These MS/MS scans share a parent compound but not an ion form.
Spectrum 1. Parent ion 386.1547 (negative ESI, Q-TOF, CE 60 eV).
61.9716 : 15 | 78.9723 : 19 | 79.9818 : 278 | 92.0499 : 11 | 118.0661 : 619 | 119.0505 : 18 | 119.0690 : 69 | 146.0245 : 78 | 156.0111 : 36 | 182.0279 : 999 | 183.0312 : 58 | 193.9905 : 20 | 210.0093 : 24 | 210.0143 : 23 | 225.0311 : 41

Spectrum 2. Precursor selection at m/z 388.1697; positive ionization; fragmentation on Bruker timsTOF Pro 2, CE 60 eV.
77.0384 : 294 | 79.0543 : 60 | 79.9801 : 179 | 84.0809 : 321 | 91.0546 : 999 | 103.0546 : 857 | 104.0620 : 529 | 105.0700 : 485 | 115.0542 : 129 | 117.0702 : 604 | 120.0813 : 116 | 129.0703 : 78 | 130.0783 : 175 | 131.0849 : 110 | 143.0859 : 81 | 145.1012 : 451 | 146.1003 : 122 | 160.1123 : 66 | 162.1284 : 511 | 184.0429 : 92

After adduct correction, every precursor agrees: 387.1620 from 386.1547 as [M-H]-; 387.1624 from 388.1697 as [M+H]+.
{"formula": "C20H25N3O3S", "fragments": "from the [M-H]- precursor, 182.0279 C8H8NO2S-, 156.0111 C6H6NO2S-, 118.0661 C8H8N-, 79.9818 H2NO2S-", "name": "4-phenyl-N-[1-(3-sulfamoylphenyl)ethyl]piperidine-1-carboxamide", "smiles": "CC(NC(=O)N1CCC(c2ccccc2)CC1)c1cccc(S(N)(=O)=O)c1"}
